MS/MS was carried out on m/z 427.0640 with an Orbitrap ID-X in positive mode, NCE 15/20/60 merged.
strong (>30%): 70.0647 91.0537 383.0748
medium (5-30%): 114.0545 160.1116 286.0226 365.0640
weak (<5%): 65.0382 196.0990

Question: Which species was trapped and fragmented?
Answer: [M+H]+
Question: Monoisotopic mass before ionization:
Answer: 426.0579
Question: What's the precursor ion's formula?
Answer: C21H20BrN2O3+
Question: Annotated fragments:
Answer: 383.0748 C20H20BrN2O+; 91.0537 C7H7+; 70.0647 C4H8N+
Question: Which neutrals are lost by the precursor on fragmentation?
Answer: CO2 (carbon dioxide) to 383.0748
Question: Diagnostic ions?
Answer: 91.0537 = benzyl/tropylium, 70.0647 = pyrrolinium (proline/pyrrolidine immonium)
Question: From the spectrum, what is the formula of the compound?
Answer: C21H19BrN2O3
Question: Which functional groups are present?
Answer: ketone; carbamate; benzene ring; indole; pyrrolidine; aryl bromide
Question: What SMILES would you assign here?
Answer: O=C(c1c[nH]c2ccc(Br)cc12)C1CCCN1C(=O)OCc1ccccc1
